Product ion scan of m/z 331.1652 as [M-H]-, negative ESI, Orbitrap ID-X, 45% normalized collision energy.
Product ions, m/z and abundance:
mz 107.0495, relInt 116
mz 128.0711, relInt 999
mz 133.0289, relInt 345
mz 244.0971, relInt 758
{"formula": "C18H24N2O4", "groups": "amide, phenol, benzene ring, piperidine, morpholine", "smiles": "O=C(Cc1cccc(O)c1)N1CCC(C(=O)N2CCOCC2)CC1"}
